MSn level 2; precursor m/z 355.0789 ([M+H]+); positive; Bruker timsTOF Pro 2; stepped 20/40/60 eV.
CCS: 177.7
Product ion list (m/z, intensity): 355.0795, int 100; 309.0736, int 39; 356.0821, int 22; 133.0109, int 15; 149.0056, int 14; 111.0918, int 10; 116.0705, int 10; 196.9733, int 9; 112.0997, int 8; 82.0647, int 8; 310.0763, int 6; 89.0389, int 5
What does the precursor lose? CH2O2 (formic acid (or H2O + CO)) to 309.0736. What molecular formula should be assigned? C15H18N2O4S2. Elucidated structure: O=C(O)CN1CCCN(S(=O)(=O)c2csc3ccccc23)CC1.
